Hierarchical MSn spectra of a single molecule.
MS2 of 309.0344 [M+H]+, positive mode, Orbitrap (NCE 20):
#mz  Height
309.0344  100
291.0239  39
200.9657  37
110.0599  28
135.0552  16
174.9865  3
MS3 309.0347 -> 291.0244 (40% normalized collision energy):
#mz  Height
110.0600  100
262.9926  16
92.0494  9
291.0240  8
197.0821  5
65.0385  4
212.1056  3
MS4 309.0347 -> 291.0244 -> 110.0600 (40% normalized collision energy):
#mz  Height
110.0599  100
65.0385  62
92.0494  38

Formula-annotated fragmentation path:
C12H14BrN4O+ -(H2O)-> C12H12BrN4+
Question: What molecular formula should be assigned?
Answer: C12H13BrN4O
Question: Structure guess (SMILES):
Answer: C(C)n1ncc(Br)c1C(=O)NCc1ccccn1
